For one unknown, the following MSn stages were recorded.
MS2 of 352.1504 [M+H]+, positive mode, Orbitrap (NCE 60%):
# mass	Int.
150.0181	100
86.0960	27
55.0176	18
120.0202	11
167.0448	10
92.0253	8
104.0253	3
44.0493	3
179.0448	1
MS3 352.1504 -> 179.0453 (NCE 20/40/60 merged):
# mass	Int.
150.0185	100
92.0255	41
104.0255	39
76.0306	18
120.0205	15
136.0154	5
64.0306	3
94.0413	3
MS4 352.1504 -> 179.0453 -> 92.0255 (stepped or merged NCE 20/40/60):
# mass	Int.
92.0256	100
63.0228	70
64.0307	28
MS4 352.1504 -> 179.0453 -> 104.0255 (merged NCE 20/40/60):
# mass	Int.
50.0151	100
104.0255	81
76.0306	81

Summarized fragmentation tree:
C16H22N3O6+ -(C8H15NO3)-> C8H7N2O3+ -(C2H3N2O2)-> C6H4O+
C16H22N3O6+ -(C8H15NO3)-> C8H7N2O3+ -(CH3N2O2)-> C7H4O+
Q: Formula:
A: C16H21N3O6
Q: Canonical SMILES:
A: CC(C)CC(NC(=O)CCNC(=O)c1ccc([N+](=O)[O-])cc1)C(=O)O
